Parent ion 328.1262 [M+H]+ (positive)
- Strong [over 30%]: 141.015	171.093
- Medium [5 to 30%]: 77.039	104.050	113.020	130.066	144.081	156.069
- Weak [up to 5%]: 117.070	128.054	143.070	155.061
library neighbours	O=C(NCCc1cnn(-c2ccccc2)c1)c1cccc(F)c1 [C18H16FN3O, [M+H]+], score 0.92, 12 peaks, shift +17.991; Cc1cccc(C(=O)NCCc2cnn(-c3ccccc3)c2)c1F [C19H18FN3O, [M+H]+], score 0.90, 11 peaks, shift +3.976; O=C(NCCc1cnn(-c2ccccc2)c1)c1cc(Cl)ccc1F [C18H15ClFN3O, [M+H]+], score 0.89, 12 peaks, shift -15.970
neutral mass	327.1183
formula	C18H15F2N3O
smiles	O=C(NCCc1cnn(-c2ccccc2)c1)c1cccc(F)c1F
instrument	Bruker timsTOF Pro 2
collision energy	40 eV
ccs	173.2
